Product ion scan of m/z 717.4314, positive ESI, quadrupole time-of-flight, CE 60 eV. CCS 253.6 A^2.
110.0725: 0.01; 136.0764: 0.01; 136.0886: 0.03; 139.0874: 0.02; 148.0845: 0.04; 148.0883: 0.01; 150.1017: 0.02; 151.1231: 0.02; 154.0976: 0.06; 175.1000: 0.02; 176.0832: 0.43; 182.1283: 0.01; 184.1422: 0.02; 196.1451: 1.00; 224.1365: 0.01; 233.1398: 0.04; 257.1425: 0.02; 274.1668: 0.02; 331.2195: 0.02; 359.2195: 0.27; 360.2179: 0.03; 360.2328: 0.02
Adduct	[2M+H]+
Formula	C18H26N6O2
Groups	tertiary amine, urea, piperidine, pyrazole
Smiles	Cc1c(-c2cc(CN3CCC4C(C3)NC(=O)N4C(C)C)on2)cnn1C
